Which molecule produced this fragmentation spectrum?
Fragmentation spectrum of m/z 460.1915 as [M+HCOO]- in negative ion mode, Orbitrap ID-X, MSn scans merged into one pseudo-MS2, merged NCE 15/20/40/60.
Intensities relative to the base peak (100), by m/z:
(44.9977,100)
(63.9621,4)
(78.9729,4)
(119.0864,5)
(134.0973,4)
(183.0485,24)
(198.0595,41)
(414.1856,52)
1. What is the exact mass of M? 415.1930
2. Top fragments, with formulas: 414.1856 C22H28N3O3S-; 198.0595 C9H12NO2S-; 183.0485 C9H11O2S-; 119.0864 C9H11-; 78.9729 HNO2S-
3. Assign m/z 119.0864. C9H11-
4. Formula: C22H29N3O3S
5. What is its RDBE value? 10
6. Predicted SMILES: C(=O)(NCc1ccc(C)nc1)C1CCN(S(=O)(=O)c2c(C)cc(C)cc2C)CC1
